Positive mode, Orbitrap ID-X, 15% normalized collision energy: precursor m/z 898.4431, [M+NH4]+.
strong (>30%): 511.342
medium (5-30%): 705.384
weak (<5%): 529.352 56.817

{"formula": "C44H64O18", "fragments": "705.384 C38H57O12+, 529.352 C32H49O6+, 511.342 C32H47O5+", "np_class": "Terpenoids / Triterpenoids", "groups": "carboxylic acid; ester; ketone; alcohol; glycoside", "smiles": "CC(=O)OC1CC(C)(C(=O)O)CC2C3=CC(=O)C4C5(C)CCC(OC6OC(C(=O)O)C(O)C(O)C6OC6OC(C(=O)O)C(O)C(O)C6O)C(C)(C)C5CCC4(C)C3(C)CCC12C", "name": "22-Acetoxyglycyrrhizin", "main_family": "Fabaceae"}
